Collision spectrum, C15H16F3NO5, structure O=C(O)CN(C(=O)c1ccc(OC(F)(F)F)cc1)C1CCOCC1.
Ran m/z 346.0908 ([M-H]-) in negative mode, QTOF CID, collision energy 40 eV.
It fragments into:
- ABUNDANT (over 30%): 84.991
- LESS ABUNDANT (5 to 30%): 161.022 218.043
- LOW ABUNDANCE (up to 5%): 254.080
CCS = 179.1
